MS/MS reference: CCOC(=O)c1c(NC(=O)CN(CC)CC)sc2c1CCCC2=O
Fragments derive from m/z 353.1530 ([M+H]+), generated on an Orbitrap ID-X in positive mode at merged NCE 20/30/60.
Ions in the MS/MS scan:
strong (>30%): 86.0960 307.1109
medium (5-30%): 58.0648 353.1526
